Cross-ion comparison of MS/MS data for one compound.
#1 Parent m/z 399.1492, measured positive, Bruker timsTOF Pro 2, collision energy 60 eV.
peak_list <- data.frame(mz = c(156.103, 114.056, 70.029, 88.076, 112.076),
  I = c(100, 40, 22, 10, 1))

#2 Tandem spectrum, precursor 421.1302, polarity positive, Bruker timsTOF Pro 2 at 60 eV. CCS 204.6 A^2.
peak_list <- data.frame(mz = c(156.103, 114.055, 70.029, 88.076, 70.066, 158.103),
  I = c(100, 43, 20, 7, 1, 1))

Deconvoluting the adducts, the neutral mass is 398.1419 from 399.1492 as [M+H]+; 398.1410 from 421.1302 as [M+Na]+.
1. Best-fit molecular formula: C20H22N4O3S
2. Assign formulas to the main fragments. from the [M+Na]+ precursor, 156.103 C8H14NO2+, 114.055 C5H8NO2+, 88.076 C4H10NO+, 70.029 C3H4NO+
3. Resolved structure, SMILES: O=C(CCCSc1nnc(-c2ccco2)n1-c1ccccc1)N1CCOCC1
